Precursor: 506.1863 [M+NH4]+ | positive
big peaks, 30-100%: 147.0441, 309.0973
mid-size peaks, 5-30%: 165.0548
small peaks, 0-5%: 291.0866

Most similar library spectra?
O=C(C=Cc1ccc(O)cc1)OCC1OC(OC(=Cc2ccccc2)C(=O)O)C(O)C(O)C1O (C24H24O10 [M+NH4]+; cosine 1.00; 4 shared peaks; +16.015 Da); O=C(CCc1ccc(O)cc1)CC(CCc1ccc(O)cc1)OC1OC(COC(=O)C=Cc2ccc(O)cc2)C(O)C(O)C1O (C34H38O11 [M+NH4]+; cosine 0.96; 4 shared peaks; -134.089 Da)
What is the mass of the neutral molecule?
488.1530
Give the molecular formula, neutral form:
C21H28O13
Main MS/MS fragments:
309.0973 C15H17O7+, 291.0866 C15H15O6+, 165.0548 C9H9O3+, 147.0441 C9H7O2+
What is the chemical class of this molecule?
Hydroxycinnamic acids and derivatives
Which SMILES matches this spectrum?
O=C(C=Cc1ccc(O)cc1)OCC1OC(O)C(OC2OC(CO)C(O)C(O)C2O)C(O)C1O
MS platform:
Orbitrap ID-X
CE:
NCE 20%
